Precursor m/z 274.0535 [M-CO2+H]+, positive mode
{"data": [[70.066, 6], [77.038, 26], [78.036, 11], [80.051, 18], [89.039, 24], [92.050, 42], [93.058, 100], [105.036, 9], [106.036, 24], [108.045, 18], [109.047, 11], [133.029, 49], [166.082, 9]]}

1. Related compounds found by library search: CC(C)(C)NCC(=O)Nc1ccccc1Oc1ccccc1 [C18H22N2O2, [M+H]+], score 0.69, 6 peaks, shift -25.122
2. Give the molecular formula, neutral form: C15H11NO5S
3. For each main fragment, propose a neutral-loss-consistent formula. 108.045 C6H6NO+, 93.058 C6H7N+, 92.050 C6H6N+, 89.039 C7H5+, 77.038 C6H5+
4. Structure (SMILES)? O=C(O)c1ccc(NS(=O)(=O)c2cc3ccccc3o2)cc1
5. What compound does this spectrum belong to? 4-(1-benzofuran-2-sulfonamido)benzoic acid
6. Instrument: Bruker timsTOF Pro 2
7. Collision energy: 40 eV
8. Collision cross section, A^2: 161.3
